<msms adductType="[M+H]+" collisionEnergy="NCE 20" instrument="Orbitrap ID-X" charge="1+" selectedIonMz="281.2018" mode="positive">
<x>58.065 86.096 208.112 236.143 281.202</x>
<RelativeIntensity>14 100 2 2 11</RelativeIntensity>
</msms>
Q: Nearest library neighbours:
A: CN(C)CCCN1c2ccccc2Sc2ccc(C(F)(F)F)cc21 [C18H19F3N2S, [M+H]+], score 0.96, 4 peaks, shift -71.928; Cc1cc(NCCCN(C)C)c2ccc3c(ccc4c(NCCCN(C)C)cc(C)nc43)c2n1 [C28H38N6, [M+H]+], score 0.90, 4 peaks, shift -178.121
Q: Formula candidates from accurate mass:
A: C16H25FN2O (-2.0 ppm), C19H24N2 (+2.1 ppm), C9H22F2N8 (+3.5 ppm), C11H28N4O2S (+4.4 ppm), C18H29Cl (-4.5 ppm)
Q: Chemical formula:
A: C19H24N2
Q: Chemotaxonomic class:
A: Benzazepines / Dibenzazepines
Q: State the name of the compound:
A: imipramine
Q: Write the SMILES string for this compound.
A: CN(C)CCCN1c2ccccc2CCc2ccccc21
